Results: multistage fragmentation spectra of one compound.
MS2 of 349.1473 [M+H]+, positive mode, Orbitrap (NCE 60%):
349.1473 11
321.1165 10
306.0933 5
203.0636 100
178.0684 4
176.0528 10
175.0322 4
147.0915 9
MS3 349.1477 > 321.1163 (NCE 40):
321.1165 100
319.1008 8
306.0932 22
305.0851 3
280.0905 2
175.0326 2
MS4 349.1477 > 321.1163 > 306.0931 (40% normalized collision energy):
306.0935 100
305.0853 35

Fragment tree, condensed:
C20H21N4S+ -(C2H4)-> C18H17N4S+ -(CH3)-> C17H14N4S+
1. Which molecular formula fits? C20H20N4S
2. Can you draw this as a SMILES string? Cc1nc(-n2cnc3cc(C)c(C)cc32)c2c3c(sc2n1)CCCC3
3. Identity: 4-(5,6-dimethyl-1H-benzimidazol-1-yl)-2-methyl-5,6,7,8-tetrahydro[1]benzothieno[2,3-d]pyrimidine
